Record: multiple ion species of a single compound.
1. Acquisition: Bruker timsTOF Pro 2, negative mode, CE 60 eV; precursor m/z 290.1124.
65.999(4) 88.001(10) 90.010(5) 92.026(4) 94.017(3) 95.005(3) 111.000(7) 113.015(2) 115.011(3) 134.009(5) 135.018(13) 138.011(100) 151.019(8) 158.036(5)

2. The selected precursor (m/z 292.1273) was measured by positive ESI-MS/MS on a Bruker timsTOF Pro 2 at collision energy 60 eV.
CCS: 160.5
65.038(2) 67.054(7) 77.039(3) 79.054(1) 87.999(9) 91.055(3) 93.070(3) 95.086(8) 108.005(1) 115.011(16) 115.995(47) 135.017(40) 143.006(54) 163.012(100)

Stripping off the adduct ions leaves 291.1197 from 290.1124 as [M-H]-; 291.1200 from 292.1273 as [M+H]+.
Question: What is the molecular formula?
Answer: C12H16F3N3O2
Question: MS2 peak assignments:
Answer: from the [M-H]- precursor, 138.011 C5HFN3O-; 135.018 C4H2F3N2-; 134.009 C4HF3N2-; 94.017 C4H2N2O-; 90.010 C4N3-
Question: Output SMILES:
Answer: O=C(NCC1CCCCC1O)c1nc[nH]c1C(F)(F)F
Question: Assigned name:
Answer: N-{[(1S,2R)-2-hydroxycyclohexyl]methyl}-5-(trifluoromethyl)-1H-imidazole-4-carboxamide
